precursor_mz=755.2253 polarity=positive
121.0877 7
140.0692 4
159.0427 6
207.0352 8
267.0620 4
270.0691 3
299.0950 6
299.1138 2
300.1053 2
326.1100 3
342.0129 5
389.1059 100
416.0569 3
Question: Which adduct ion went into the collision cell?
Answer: [2M+Na]+
Question: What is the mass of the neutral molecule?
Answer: 366.1191
Question: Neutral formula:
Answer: C18H17F3N2O3
Question: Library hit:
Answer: 1-[(furan-2-yl)methyl]-5-oxo-N-(2,2,2-trifluoro-1-phenylethyl)pyrrolidine-3-carboxamide
Question: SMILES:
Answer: O=C(NC(c1ccccc1)C(F)(F)F)C1CC(=O)N(Cc2ccco2)C1
Question: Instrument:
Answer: Bruker timsTOF Pro 2
Question: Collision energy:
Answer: 60 eV
Question: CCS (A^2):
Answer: 252.8
